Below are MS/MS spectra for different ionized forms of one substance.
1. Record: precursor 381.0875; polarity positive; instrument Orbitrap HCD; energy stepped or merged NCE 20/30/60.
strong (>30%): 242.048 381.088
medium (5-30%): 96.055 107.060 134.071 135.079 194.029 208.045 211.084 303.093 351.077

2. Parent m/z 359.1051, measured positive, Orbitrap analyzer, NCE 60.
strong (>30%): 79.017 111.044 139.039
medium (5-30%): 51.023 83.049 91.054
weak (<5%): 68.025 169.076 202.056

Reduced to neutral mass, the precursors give 358.0983 from 381.0875 as [M+Na]+; 358.0978 from 359.1051 as [M+H]+.
FORMULA	C18H18N2O4S
FRAGMENTS	from the [M+H]+ precursor, 139.039 C7H7O3+, 111.044 C6H7O2+, 91.054 C7H7+, 83.049 C5H7O+, 79.017 C5H3O+
SMILES	COC(=O)c1ccc(CSc2ncc(CO)n2Cc2ccccc2)o1
